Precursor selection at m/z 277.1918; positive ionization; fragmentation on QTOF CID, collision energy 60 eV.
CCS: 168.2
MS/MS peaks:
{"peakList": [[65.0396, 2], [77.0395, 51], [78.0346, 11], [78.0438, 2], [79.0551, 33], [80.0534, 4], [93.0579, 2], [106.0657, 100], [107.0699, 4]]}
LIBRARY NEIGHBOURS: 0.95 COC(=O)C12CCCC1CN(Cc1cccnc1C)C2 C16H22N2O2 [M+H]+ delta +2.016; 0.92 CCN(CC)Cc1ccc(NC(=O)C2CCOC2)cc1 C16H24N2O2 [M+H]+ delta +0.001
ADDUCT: [M+H]+
NEUTRAL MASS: 276.1838
FORMULA: C16H24N2O2
SMILES: COC(=O)C1(CNCc2cccnc2C)CCCCC1
NAME: methyl 1-({[(2-methylpyridin-3-yl)methyl]amino}methyl)cyclohexane-1-carboxylate
